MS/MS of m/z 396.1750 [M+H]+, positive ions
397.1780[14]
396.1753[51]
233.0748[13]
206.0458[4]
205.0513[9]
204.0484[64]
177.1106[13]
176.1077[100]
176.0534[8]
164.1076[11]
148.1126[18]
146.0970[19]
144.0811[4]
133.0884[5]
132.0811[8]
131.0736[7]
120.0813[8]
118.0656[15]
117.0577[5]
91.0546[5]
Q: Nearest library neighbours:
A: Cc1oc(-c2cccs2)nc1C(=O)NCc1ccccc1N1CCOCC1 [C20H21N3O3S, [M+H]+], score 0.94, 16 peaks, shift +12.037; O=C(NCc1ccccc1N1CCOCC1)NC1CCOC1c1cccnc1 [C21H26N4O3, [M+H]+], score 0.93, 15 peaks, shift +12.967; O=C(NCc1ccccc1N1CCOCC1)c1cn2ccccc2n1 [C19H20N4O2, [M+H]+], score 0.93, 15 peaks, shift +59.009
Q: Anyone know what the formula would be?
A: C22H25N3O2S
Q: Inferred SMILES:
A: Cc1cc(C)c2c(C)c(C(=O)NCc3ccccc3N3CCOCC3)sc2n1
Q: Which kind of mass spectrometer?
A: Bruker timsTOF Pro 2
Q: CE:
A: 20/40/60 eV combined
Q: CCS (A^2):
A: 197.9
